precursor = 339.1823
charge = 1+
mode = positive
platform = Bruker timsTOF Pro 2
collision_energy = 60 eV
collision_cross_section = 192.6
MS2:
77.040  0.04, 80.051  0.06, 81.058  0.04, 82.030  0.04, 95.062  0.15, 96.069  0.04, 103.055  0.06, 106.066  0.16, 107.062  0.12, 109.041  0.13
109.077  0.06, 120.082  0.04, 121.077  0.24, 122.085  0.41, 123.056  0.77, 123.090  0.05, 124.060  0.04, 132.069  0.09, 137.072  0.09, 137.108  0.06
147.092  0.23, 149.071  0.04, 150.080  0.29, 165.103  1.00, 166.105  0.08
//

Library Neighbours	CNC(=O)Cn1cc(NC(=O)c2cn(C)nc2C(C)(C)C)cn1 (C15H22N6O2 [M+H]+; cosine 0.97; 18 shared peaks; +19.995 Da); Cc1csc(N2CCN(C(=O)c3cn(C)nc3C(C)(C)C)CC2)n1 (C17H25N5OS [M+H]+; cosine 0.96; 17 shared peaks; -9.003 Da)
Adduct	[M+H]+
Neutral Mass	338.1743
Formula	C19H22N4O2
Smiles	Cn1cc(C(=O)NCc2ncc(-c3ccccc3)o2)c(C(C)(C)C)n1
